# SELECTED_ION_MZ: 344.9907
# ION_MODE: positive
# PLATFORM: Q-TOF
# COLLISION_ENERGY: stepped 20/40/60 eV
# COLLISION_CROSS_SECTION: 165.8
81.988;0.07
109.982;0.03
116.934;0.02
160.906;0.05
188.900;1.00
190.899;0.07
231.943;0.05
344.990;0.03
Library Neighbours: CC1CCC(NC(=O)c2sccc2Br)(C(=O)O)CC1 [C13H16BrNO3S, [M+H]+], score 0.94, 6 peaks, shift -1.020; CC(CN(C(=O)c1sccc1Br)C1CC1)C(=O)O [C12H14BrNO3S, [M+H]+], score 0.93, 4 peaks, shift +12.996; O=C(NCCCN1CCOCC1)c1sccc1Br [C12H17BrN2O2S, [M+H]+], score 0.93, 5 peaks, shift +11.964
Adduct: [M+H]+
Formula: C12H13BrN2O3S
Fragments: 188.900 C5H2BrOS+; 160.906 C4H2BrS+; 81.988 C4H2S+
Smiles: CC(C)N1C(=O)CC(NC(=O)c2sccc2Br)C1=O
